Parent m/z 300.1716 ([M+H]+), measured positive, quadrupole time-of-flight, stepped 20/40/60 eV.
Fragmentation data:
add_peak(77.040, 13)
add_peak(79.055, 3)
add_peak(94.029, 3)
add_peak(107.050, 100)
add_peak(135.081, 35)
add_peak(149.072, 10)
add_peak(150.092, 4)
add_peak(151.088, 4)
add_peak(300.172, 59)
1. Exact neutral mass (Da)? 299.1634
2. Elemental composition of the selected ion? C17H22N3O2+
3. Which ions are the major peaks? 151.088 C8H11N2O+, 149.072 C8H9N2O+, 135.081 C9H11O+, 107.050 C7H7O+, 77.040 C6H5+
4. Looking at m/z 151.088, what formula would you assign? C8H11N2O+
5. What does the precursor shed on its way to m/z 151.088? C9H11NO
6. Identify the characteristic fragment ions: 107.050 = hydroxybenzyl; 77.040 = phenyl
7. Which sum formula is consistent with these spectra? C17H21N3O2
8. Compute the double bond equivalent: 9
9. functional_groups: amide; benzene ring; pyrimidine
10. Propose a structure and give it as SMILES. CCOc1ccc(CNC(=O)c2cnc(CC)nc2C)cc1
